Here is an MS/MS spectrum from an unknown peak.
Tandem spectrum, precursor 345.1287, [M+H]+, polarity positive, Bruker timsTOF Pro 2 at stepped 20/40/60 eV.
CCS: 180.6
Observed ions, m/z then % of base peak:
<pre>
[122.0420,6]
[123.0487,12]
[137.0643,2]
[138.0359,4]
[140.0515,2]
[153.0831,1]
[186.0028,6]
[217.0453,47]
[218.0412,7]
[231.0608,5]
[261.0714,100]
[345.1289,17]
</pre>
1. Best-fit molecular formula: C15H21FN2O4S
2. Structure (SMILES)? CNS(=O)(=O)c1ccc(N2CCOC3(CCCOC3)C2)c(F)c1
